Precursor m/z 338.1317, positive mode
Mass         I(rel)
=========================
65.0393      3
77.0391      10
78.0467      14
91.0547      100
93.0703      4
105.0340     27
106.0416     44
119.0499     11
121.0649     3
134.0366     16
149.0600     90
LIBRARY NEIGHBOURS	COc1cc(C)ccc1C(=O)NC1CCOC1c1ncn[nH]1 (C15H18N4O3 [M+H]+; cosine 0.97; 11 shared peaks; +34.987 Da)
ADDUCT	[M+H]+
FORMULA	C16H17F2N3O3
FRAGMENTS	149.0600 C9H9O2+; 105.0340 C7H5O+; 91.0547 C7H7+
DIAGNOSTIC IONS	105.0340 = benzoyl; 77.0391 = phenyl
SMILES	COc1cc(C)ccc1C(=O)NC1(c2noc(C(F)F)n2)CCC1
INSTRUMENT	Bruker timsTOF Pro 2
COLLISION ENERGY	60 eV
CCS	176.8
